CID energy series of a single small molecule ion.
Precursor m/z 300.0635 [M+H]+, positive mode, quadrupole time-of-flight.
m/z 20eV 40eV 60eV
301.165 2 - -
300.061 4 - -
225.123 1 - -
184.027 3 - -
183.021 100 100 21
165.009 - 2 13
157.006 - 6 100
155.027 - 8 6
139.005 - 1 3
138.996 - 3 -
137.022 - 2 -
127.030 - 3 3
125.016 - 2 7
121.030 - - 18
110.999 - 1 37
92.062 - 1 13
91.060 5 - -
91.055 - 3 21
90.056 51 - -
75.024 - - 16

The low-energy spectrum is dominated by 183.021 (C9H8ClO2+), the high-energy spectrum by 157.006 (C7H6ClO2+).
Peak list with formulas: 183.021 C9H8ClO2+; 165.009 C9H6ClO+; 157.006 C7H6ClO2+; 121.030 C7H5O2+; 110.999 C6H4Cl+; 92.062 C7H8+; 91.055 C7H7+; 90.056 C3H8NO2+. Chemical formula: C13H14ClNO5. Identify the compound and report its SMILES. CN(CC(=O)O)C(=O)Cc1cc(Cl)c2c(c1)OCCO2.
